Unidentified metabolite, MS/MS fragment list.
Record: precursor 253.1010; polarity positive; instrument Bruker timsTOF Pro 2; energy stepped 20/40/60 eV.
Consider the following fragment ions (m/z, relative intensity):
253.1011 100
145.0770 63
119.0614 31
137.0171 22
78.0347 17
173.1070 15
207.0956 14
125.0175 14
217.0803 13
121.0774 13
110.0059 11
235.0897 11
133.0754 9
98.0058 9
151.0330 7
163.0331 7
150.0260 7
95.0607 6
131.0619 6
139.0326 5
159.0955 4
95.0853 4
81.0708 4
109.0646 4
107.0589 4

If [M+H-NH3]+ is correct, the neutral compound is 253.1010 + 16.0193 = 269.1203 Da.
There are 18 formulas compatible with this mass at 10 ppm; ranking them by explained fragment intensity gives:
C12H19N3O2S +1.8 ppm, 99%
C9H17F2N3O4 +5.8 ppm, 84%
C10H21FNO4P +3.9 ppm, 76%
C9H20FN3O3S -2.5 ppm, 75%
C11H21ClFNO3 +3.2 ppm, 70%
Final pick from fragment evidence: C12H19N3O2S, at +1.8 ppm, RDBE 5.
Which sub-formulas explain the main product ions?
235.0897 C12H15N2OS+, loss of water (H2O)
207.0956 C11H15N2S+, loss of CH2O2
173.1070 C11H13N2+, loss of CH4O2S
145.0770 C9H9N2+, loss of C3H8O2S
137.0171 C6H5N2S+, loss of C6H12O2
125.0175 C5H5N2S+, loss of C7H12O2
121.0774 C7H9N2+, loss of C5H8O2S
119.0614 C7H7N2+, loss of C5H10O2S
78.0347 C5H4N+, loss of C7H13NO2S
Proposed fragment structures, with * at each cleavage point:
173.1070 *c1cccnc1N1CCCC(*)CC1
78.0347 *c1cccnc1*
Confirmed: CC1CCCN(c2ncccc2S(N)(=O)=O)CC1 (C12H19N3O2S).
